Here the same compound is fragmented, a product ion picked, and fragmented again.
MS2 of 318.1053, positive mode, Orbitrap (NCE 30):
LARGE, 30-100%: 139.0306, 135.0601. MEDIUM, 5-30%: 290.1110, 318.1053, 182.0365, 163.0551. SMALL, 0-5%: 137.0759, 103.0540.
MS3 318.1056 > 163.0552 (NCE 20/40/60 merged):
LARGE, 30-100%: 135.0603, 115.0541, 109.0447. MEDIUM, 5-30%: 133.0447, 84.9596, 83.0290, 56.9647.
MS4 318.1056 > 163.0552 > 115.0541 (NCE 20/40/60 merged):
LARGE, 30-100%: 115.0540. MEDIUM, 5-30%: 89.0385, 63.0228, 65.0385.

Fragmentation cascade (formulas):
C18H18ClFNO+ -(C8H10ClN)-> C10H8FO+ -(CHFO)-> C9H7+
Adduct	[M+H]+
Formula	C18H17ClFNO
Smiles	O=C(NCCc1ccc(Cl)cc1)C1(c2ccc(F)cc2)CC1
